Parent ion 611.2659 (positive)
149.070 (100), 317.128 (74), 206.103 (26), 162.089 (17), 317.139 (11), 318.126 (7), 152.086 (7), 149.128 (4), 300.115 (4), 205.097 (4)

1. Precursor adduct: [2M+Na]+
2. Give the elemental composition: C15H19FN2O3
3. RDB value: 7
4. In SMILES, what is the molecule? CC(Oc1ccc(F)cc1)C(=O)N1CCCC(C(N)=O)C1
5. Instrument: Bruker timsTOF Pro 2
6. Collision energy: 60 eV
7. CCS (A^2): 233.7
